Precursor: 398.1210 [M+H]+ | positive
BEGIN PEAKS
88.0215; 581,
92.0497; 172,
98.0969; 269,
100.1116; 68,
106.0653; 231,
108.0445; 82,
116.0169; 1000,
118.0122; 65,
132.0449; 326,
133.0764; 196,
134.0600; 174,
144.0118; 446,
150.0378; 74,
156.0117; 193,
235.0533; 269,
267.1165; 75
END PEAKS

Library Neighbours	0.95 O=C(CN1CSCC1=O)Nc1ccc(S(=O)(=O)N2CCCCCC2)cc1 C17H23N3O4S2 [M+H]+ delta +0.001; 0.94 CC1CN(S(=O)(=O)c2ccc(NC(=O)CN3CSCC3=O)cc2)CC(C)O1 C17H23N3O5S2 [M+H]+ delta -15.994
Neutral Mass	397.1130
Formula	C17H23N3O4S2
Smiles	CC1CCN(S(=O)(=O)c2ccc(NC(=O)CN3CSCC3=O)cc2)CC1
Instrument	Bruker timsTOF Pro 2
Collision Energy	40 eV
Ccs	198.6
